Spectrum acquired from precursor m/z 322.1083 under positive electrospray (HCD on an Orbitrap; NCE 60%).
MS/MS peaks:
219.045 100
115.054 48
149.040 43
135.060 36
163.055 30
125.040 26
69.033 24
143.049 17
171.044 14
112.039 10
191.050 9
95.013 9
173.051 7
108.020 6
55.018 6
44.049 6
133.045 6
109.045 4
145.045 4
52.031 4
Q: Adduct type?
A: [M+H]+
Q: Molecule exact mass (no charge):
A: 321.1013
Q: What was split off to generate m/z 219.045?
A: C4H9NO2
Q: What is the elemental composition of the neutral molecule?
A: C16H16FNO5
Q: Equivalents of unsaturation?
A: 9
Q: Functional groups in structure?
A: carboxylic acid, amide, benzene ring, furan, aryl fluoride
Q: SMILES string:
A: CC(CC(=O)O)NC(=O)c1ccc(COc2ccc(F)cc2)o1
